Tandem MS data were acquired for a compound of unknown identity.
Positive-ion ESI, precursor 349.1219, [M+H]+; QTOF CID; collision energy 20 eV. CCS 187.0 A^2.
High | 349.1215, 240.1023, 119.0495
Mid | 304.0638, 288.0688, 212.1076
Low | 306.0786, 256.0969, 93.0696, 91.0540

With [M+H]+ as the ion type, we get M = 349.1219 - 1.0073 = 348.1146.
Formula: C17H20N2O4S, +0.7 ppm, RDBE 9 (one of 89 candidates at 10 ppm).
Fragment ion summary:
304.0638 C15H14NO4S+, loss of dimethylamine or ethylamine (C2H7N)
288.0688 C15H14NO3S+, loss of C2H7NO
240.1023 C15H14NO2+, loss of C2H7NO2S
212.1076 C14H14NO+, loss of C3H7NO3S
119.0495 C8H7O+, loss of C9H14N2O3S
Structure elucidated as COc1ccc(NC(=O)c2cccc(C)c2)cc1S(=O)(=O)N(C)C; its formula is C17H20N2O4S.
